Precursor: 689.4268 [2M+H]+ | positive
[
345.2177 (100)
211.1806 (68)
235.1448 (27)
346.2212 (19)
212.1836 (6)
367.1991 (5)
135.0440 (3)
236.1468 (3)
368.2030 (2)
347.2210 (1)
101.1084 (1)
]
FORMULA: C20H28N2O3
FRAGMENTS: 345.2177 C20H29N2O3+, 235.1448 C13H19N2O2+, 211.1806 C12H23N2O+
SMILES: Cc1ccc(O)c(C(=O)N2CCCN(C(=O)CC3CCCC3)CC2)c1
NAME: 2-cyclopentyl-1-[4-(2-hydroxy-5-methylbenzoyl)-1,4-diazepan-1-yl]ethan-1-one
INSTRUMENT: Bruker timsTOF Pro 2
COLLISION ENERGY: 40 eV
CCS: 255.2
